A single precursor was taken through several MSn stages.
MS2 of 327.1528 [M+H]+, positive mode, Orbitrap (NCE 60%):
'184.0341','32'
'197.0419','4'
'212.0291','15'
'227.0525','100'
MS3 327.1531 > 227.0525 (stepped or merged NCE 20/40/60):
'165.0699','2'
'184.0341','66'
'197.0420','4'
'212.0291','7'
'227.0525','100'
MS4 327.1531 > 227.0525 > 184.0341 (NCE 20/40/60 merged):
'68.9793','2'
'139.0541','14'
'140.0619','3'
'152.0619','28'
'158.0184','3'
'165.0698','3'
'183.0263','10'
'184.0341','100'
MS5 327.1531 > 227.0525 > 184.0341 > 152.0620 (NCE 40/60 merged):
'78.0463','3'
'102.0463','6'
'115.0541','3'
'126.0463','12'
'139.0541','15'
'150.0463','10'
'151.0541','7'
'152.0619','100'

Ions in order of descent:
C19H23N2OS+ -(C5H12N2)-> C14H11OS+ -(C2H3O)-> C12H8S+ -(S)-> C12H8+
Which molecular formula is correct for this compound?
C19H22N2OS
Can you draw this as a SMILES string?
Cc1ccc(Sc2ccccc2C(=O)N2CCN(C)CC2)cc1
Name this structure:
1-methyl-4-{2-[(4-methylphenyl)sulfanyl]benzoyl}piperazine
